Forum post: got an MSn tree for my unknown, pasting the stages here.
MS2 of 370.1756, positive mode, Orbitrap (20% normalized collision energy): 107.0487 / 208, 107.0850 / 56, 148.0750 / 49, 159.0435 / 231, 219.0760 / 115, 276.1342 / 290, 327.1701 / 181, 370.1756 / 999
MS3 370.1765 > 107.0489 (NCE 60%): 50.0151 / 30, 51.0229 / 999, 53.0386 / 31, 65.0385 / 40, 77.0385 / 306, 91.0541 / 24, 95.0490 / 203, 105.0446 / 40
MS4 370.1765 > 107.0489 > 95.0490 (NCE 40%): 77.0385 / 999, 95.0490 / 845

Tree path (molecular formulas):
C20H24N3O4+ -(C13H17N3O3)-> C7H7O+ -(C)-> C6H7O+
Question: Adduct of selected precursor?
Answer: [M+H]+
Question: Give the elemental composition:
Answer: C20H23N3O4
Question: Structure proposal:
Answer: N#CC1(CCCN2C(=O)NC3(CCOc4ccccc43)C2=O)CCOCC1
